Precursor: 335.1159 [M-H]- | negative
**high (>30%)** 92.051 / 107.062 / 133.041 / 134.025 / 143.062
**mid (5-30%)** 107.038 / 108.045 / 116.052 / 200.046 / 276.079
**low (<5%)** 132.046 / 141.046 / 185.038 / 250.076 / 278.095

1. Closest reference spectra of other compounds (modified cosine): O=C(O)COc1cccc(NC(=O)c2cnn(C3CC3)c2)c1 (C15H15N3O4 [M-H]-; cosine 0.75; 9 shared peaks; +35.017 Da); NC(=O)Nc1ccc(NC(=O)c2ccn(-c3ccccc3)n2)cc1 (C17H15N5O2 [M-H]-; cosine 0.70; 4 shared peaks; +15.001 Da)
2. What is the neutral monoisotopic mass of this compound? 336.1222
3. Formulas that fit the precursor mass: C18H16N4O3 (+2.8 ppm), C18H24O2S2 (+4.2 ppm), C16H13FN8 (-4.6 ppm); 65 CHNOPSFCl formulas within 10 ppm
4. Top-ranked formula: C18H16N4O3
5. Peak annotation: 276.079 C16H10N3O2-; 200.046 C10H6N3O2-; 143.062 C9H7N2-; 141.046 C9H5N2-; 134.025 C7H4NO2-; 108.045 C6H6NO-; 92.051 C6H6N-
6. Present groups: amide; benzene ring; pyrazole
7. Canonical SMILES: NC(=O)COc1cccc(NC(=O)c2cnn(-c3ccccc3)c2)c1
8. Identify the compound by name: N-[3-(carbamoylmethoxy)phenyl]-1-phenyl-1H-pyrazole-4-carboxamide
9. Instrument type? Bruker timsTOF Pro 2
10. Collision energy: 40 eV
11. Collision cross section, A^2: 188.0
